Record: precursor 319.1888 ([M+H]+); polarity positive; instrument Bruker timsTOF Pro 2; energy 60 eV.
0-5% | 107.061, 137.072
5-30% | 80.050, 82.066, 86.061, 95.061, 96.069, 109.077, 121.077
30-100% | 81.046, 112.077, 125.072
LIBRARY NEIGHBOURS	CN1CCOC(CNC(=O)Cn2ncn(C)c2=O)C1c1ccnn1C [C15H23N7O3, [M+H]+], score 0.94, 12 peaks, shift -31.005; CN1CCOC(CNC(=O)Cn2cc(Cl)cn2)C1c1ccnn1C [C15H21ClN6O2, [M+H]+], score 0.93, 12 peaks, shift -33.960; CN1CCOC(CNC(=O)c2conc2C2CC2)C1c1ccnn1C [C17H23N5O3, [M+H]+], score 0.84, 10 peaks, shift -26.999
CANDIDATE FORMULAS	C14H26F4O3 (-0.9 ppm), C13H27N4O3P (-1.7 ppm), C15H22N6O2 (+3.5 ppm), C17H31ClOS (+9.8 ppm); 24 CHNOPSFCl formulas within 10 ppm
FORMULA	C15H22N6O2
RDBE	8
GROUPS	amide; tertiary amine; morpholine; pyrazole
SMILES	CN1CCOC(CNC(=O)Cn2cccn2)C1c1ccnn1C
